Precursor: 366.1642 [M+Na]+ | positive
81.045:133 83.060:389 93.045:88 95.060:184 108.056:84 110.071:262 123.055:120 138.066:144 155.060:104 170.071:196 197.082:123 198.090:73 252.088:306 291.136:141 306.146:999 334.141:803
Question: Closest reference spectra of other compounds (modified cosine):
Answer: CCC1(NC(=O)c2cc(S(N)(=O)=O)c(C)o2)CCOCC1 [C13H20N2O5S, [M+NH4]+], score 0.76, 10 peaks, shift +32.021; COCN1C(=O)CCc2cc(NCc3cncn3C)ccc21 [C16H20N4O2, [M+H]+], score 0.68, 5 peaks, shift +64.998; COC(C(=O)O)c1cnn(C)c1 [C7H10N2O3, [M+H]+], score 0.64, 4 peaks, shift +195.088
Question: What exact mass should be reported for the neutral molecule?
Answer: 343.1757
Question: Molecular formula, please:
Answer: C16H21N7O2
Question: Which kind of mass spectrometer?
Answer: Orbitrap ID-X
Question: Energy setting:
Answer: NCE 15/20/60 merged
